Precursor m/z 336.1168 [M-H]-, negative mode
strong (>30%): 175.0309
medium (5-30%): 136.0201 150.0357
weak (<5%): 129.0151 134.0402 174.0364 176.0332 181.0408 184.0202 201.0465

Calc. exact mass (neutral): 337.1238
Which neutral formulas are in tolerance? C16H17F2N3O3 (+0.8 ppm), C10H19F4N3O5 (-6.0 ppm), C14H14F3N7 (-6.5 ppm); 61 CHNOPSFCl formulas within 10 ppm
Top-ranked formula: C16H17F2N3O3
Elucidated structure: CC(CO)N(C)C(=O)Nc1ccnc(Oc2ccc(F)cc2F)c1
Instrument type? Bruker timsTOF Pro 2
Energy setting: 60 eV
CCS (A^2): 182.1
